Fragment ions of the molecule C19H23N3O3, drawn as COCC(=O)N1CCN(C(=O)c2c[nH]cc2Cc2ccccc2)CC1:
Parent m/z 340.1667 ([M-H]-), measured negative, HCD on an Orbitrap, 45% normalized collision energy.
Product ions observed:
BEGIN PEAKS
41.998(9.2) (CNO-)
88.040(100.0) (C3H6NO2-)
89.024(7.4)
156.081(43.7) (C11H10N-)
157.098(95.1) (C7H13N2O2-)
182.060(6.5) (C12H8NO-)
268.145(6.1) (C16H18N3O-)
340.166(53.7) (C19H22N3O3-)
END PEAKS
